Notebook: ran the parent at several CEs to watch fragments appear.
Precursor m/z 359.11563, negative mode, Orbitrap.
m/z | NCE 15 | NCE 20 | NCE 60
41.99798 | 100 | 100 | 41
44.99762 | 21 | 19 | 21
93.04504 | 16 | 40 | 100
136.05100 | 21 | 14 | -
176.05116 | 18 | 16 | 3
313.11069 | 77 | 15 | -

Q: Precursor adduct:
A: [M+HCOO]-
Q: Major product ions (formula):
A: 313.11069 C16H14FN4O2-, 176.05116 C10H7FNO-, 136.05100 C6H6N3O-, 41.99798 CNO-
Q: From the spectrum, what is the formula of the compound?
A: C16H15FN4O2
Q: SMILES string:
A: O=C(Nc1ccccn1)NC1CC(=O)N(c2ccc(F)cc2)C1
